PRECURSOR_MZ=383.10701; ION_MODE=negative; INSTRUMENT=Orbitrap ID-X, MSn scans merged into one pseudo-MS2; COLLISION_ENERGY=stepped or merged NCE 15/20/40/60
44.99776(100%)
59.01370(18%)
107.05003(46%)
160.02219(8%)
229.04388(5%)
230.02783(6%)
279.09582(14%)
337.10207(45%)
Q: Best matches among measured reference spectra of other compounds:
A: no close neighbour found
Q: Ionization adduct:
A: [M+HCOO]-
Q: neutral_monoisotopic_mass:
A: 338.1089
Q: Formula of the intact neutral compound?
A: C19H18N2O2S
Q: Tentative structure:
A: Cc1ccccc1OCC(=O)NCc1cncc(-c2ccsc2)c1
